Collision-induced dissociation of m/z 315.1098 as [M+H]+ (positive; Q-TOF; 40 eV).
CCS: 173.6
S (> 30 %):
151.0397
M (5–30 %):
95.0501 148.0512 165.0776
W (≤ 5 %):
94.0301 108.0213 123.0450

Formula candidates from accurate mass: C9H20Cl2N6O2 (+0.1 ppm), C8H20ClN6O3P (+0.7 ppm), C12H23FO4S2 (+1.1 ppm), C15H14N4O4 (+3.2 ppm), C15H17ClF2N2O (+8.8 ppm); 53 CHNOPSFCl formulas within 10 ppm
Elemental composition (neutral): C15H14N4O4
Key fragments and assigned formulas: 165.0776 C7H9N4O+, 151.0397 C8H7O3+, 148.0512 C7H6N3O+, 95.0501 C6H7O+
Functional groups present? amide; phenol; methoxy; benzene ring; furan
Write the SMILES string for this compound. COc1ccc(C(=O)NCc2nc(-c3ccco3)n[nH]2)c(O)c1
